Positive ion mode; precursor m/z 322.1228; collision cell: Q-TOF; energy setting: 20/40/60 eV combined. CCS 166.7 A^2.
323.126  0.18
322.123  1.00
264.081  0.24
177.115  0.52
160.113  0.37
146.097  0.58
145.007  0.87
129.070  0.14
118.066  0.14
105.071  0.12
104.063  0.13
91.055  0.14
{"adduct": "[M+H]+", "formula": "C15H19N3O3S", "diagnostic_ions": "91.055 = benzyl/tropylium", "smiles": "CC1COC(c2ccccc2)CN1S(=O)(=O)c1cnn(C)c1", "name": "5-methyl-4-[(1-methyl-1H-pyrazol-4-yl)sulfonyl]-2-phenylmorpholine"}
